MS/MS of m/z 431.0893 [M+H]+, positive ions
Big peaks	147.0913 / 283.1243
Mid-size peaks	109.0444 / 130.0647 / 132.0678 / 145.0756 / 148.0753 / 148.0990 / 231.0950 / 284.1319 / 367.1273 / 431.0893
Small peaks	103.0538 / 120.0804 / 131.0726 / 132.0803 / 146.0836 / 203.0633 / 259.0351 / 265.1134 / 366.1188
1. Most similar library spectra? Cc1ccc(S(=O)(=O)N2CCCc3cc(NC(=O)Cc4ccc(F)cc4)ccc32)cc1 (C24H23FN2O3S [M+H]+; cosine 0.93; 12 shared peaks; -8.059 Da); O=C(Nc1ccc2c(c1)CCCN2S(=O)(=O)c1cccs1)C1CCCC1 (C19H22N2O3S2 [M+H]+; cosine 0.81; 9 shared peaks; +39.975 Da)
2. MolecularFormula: C21H19FN2O3S2
3. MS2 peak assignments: 284.1319 C17H17FN2O+, 283.1243 C17H16FN2O+, 148.0990 C9H12N2+, 148.0753 C9H10NO+, 147.0913 C9H11N2+, 145.0756 C9H9N2+, 130.0647 C9H8N+, 109.0444 C7H6F+
4. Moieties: amide, aniline nitrogen, sulfonamide, benzene ring, thiophene, aryl fluoride
5. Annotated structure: O=C(Cc1ccc(F)cc1)Nc1ccc2c(c1)N(S(=O)(=O)c1cccs1)CCC2
6. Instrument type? Orbitrap ID-X
7. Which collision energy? merged NCE 20/30/60
